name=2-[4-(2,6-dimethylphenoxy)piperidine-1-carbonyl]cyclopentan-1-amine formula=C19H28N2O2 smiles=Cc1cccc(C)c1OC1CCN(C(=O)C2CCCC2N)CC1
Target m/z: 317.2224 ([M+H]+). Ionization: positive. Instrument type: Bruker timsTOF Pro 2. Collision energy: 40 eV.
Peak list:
67.054 = 12
69.070 = 11
84.081 = 100
94.065 = 4
95.049 = 7
105.070 = 3
112.076 = 21
206.154 = 10
Ion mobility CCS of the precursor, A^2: 183.8
